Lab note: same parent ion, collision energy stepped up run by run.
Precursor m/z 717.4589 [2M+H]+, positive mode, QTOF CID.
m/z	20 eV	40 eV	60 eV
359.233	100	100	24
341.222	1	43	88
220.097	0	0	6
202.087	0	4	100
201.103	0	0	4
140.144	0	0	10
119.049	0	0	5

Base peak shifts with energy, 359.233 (C21H31N2O3+) first, then 202.087 (C12H12NO2+) at the top of the ramp.
FRAGMENTS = 359.233 C21H31N2O3+, 341.222 C21H29N2O2+, 202.087 C12H12NO2+
FORMULA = C21H30N2O3
SMILES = O=C(NCC1(CCO)CCCCC1)c1cccc(CN2CCCC2=O)c1
NAME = N-{[1-(2-hydroxyethyl)cyclohexyl]methyl}-3-[(2-oxopyrrolidin-1-yl)methyl]benzamide
